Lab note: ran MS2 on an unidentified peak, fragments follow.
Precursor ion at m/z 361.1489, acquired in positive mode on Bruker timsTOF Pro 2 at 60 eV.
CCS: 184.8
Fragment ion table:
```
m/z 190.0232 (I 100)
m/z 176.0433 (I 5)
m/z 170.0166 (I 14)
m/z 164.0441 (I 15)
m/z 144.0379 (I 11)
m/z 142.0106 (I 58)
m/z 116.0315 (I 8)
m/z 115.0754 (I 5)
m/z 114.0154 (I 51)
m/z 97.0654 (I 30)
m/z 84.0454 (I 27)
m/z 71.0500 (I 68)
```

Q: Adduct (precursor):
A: [M+H]+
Q: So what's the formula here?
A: C15H19F3N4O3
Q: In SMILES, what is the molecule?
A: CC1CN(C(=O)Nc2ccc(C(F)(F)F)nn2)CC2(CCOC2C)O1
